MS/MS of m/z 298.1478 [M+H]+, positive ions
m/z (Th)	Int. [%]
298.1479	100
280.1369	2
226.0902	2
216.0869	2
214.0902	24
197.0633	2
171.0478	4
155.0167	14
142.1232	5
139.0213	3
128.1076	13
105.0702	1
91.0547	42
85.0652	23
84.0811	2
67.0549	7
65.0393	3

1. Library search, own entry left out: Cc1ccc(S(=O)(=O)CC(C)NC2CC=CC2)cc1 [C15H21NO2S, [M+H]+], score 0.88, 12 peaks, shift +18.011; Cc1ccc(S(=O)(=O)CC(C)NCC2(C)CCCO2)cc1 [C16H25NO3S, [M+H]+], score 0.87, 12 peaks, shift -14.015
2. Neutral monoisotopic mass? 297.1399
3. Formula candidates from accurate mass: C15H23NO3S (+2.2 ppm), C13H20FN5S (-6.1 ppm), C8H20FN7O2S (+7.4 ppm), C15H20FNO4 (+9.7 ppm); 20 CHNOPSFCl formulas within 10 ppm
4. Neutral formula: C15H23NO3S
5. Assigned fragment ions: 214.0902 C10H16NO2S+; 91.0547 C7H7+; 85.0652 C5H9O+
6. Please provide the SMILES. Cc1ccc(S(=O)(=O)CC(C)NC2CCCOC2)cc1
7. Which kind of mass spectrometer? Bruker timsTOF Pro 2
8. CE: 20/40/60 eV combined
9. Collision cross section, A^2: 169.0
